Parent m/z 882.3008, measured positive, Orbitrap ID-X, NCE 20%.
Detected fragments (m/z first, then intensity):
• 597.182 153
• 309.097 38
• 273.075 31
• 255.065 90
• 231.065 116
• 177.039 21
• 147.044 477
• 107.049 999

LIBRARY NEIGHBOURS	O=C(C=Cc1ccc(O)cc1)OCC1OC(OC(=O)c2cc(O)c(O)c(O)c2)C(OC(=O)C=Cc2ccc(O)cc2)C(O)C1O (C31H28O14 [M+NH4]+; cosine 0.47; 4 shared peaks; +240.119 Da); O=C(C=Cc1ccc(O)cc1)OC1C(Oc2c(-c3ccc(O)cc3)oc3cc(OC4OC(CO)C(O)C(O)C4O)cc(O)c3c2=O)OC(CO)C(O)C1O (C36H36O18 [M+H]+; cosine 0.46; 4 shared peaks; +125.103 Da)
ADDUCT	[M+NH4]+
FORMULA	C40H48O21
CLASS	Carboxylic acids and derivatives / Pentacarboxylic acids and derivatives
SMILES	C12OC(COC(=O)CC(C(=O)O)OC(=O)CC(CC(C)C)(C(=O)OCc3ccc(OC4OC(CO)C(O)C(O)C4O)cc3)O1)C(O)C(O)C2OC(=O)C=Cc1ccc(O)cc1
